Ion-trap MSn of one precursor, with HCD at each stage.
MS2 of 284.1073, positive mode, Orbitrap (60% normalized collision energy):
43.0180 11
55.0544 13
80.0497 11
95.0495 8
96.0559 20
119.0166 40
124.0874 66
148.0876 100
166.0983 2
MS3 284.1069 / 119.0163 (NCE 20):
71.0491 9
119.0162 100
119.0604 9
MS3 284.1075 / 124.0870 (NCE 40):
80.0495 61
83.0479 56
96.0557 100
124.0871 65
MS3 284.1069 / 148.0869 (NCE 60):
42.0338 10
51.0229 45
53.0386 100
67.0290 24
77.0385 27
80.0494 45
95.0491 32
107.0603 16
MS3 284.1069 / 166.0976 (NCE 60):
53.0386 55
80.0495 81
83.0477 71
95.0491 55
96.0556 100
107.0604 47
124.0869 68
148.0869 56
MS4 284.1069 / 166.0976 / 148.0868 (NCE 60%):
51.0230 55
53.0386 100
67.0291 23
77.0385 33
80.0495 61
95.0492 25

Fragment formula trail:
C12H18N3O3S+, minus C8H11N3O gives C4H7O2S+
C12H18N3O3S+, minus C6H8O3S gives C6H10N3+
C12H18N3O3S+, minus C4H8O3S gives C8H10N3+
C12H18N3O3S+, minus C4H6O2S gives C8H12N3O+, minus H2O gives C8H10N3+
{"adduct": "[M+H]+", "formula": "C12H17N3O3S", "smiles": "c1(NC(C)=O)cc(C2CC2)nn1C1CCS(=O)(=O)C1"}
